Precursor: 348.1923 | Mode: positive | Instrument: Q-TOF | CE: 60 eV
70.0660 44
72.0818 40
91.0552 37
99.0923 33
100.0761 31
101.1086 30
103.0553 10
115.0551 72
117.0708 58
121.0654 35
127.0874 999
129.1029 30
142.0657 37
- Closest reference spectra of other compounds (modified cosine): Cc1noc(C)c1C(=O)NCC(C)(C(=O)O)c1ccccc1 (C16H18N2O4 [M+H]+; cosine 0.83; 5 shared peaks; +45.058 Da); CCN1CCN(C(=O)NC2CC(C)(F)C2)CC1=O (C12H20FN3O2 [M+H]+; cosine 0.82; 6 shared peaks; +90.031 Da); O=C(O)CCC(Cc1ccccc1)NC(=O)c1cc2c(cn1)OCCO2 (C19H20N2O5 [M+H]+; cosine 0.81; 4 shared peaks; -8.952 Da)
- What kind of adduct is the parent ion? [M+H]+
- Write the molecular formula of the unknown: C18H25N3O4
- What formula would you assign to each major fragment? 127.0874 C6H11N2O+, 117.0708 C9H9+, 115.0551 C9H7+
- Give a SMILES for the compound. COC(=O)C(C)(CNC(=O)N1CC(=O)N(C)C(C)C1)c1ccccc1
